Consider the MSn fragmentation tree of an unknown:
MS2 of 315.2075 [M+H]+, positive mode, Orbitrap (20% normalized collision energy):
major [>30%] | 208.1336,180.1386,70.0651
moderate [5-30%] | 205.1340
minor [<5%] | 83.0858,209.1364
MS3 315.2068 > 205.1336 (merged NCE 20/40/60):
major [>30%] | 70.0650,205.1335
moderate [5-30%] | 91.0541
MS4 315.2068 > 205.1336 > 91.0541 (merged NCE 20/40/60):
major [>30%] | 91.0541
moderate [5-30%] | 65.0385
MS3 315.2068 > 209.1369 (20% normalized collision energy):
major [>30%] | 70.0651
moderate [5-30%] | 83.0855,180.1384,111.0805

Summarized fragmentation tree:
C19H27N2O2+ -(C7H10O)-> C12H17N2O+ -(C5H10N2O)-> C7H7+
1. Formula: C19H26N2O2
2. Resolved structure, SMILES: O=C(NCc1ccccc1)C1CCCN1C(=O)C1CCCCC1
